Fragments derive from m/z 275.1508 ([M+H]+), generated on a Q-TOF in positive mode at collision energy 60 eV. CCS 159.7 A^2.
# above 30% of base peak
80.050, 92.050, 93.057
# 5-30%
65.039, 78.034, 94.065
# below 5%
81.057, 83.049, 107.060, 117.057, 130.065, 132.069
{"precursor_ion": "C14H19N4O2+", "fragments": "117.057 C8H7N+; 107.060 C6H7N2+; 94.065 C6H8N+; 93.057 C6H7N+; 92.050 C6H6N+; 80.050 C5H6N+; 78.034 C5H4N+; 65.039 C5H5+", "formula": "C14H18N4O2", "smiles": "Cc1noc(C2CCC(CNCc3ccccn3)O2)n1"}
